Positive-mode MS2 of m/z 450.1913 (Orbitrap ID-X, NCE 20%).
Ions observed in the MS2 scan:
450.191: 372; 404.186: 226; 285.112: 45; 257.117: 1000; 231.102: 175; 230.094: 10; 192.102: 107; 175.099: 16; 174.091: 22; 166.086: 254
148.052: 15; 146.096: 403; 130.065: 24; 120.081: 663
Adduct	[M+H]+
Formula	C26H27NO6
Class	Organic acids and derivatives > Carboxylic acids and derivatives > Amino acids, peptides, and analogues
Smiles	Cc1c(OC(C)C(=O)NC(Cc2ccccc2)C(=O)O)ccc2c3c(c(=O)oc12)CCCC3
